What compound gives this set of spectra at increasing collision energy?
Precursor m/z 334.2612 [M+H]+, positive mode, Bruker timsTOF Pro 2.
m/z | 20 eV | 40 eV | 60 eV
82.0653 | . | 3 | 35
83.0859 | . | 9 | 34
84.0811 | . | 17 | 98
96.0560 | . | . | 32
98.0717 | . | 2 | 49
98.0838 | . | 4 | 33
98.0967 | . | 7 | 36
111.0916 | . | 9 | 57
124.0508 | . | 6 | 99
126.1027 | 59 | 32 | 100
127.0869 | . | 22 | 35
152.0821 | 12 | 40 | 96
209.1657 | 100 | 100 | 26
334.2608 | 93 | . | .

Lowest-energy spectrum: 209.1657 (C12H21N2O+) on top. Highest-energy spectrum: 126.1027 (C6H12N3+) on top.
fragments: 209.1657 C12H21N2O+, 152.0821 C7H10N3O+, 127.0869 C6H11N2O+, 126.1027 C6H12N3+, 124.0508 C5H6N3O+, 111.0916 C6H11N2+, 98.0967 C6H12N+, 98.0838 C5H10N2+
formula: C18H31N5O
smiles: CCc1cc(NC(=O)NC2CCN(CC3CCCC3)CC2)n(C)n1
